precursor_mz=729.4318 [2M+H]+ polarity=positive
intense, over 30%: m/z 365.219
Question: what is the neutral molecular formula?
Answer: C18H28N4O4
Question: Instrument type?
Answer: Bruker timsTOF Pro 2
Question: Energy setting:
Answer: 20 eV
Question: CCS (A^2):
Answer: 275.2
